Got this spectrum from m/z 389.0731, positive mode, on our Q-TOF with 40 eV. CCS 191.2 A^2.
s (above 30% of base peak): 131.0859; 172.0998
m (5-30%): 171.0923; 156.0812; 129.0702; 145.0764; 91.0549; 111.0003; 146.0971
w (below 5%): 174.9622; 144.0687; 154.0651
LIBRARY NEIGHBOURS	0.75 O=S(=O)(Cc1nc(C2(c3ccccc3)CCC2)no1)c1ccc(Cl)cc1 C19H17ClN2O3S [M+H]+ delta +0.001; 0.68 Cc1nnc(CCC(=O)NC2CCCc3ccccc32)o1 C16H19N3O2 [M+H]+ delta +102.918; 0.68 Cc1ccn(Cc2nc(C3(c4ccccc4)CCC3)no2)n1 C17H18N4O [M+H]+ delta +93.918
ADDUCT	[M+H]+
FORMULA	C19H17ClN2O3S
PRECURSOR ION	C19H18ClN2O3S+
RDBE	12
GROUPS	sulfone; benzene ring; aryl chloride
SMILES	O=S(=O)(Cc1nc(C2CCCc3ccccc32)no1)c1ccc(Cl)cc1
